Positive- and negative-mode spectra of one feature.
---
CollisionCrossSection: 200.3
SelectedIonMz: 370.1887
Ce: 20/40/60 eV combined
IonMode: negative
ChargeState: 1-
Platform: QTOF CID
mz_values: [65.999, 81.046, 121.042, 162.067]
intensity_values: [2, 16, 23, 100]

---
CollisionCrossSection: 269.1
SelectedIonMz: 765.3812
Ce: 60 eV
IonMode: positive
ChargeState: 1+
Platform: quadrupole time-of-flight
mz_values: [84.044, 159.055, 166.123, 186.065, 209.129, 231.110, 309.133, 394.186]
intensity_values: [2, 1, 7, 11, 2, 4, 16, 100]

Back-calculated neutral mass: 371.1960 from 370.1887 as [M-H]-, 371.1960 from 765.3812 as [2M+Na]+.
Predicted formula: C19H25N5O3. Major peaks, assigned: from the [2M+Na]+ precursor, 394.186 C19H25N5NaO3+, 186.065 C8H9N3NaO+, 166.123 C10H16NO+. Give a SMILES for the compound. C=CCNC(=O)C1(NC(=O)c2cc(Cn3cc(C)cn3)on2)CCCCC1.
